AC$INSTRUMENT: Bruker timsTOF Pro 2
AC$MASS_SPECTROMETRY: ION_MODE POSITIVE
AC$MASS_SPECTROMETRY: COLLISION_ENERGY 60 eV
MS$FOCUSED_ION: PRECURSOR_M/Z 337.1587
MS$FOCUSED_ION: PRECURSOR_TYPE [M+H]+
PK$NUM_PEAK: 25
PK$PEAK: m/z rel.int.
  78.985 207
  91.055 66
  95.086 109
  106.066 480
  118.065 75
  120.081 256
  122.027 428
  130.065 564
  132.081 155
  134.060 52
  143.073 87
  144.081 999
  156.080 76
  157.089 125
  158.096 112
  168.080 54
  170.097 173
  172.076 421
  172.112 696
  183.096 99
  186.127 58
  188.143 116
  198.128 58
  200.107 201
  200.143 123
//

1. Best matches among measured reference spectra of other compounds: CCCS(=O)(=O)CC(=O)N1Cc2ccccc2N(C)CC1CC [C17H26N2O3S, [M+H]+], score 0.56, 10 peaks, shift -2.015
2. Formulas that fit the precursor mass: C7H20ClF3N10 (+0.4 ppm), C17H24N2O3S (+2.0 ppm), C14H23ClF2N4O (-4.2 ppm), C17H27ClF2S (+7.2 ppm); 50 CHNOPSFCl formulas within 10 ppm
3. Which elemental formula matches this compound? C17H24N2O3S
4. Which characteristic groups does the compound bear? amide; sulfonamide; benzene ring
5. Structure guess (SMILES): CN(CC(=O)N1c2ccccc2C2(C)CCCCC12)S(C)(=O)=O
